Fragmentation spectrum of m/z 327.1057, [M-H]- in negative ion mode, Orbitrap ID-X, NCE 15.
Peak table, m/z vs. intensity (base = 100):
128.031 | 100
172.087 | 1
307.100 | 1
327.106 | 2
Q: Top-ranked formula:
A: C17H14F2N4O
Q: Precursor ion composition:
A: C17H13F2N4O-
Q: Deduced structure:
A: Cn1ncc(NC(=O)Nc2ccc(F)cc2F)c1-c1ccccc1
